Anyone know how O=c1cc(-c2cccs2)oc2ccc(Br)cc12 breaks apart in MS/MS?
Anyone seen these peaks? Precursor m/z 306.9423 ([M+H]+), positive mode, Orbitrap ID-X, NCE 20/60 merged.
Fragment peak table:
intense (> 30 %): 306.942 [C13H8BrO2S+]
moderate (5–30 %): 109.010 200.029 [C12H8OS+] 227.016 [C13H7O2S+] 228.024 [C13H8O2S+]
faint (≤ 5 %): 108.003 134.990
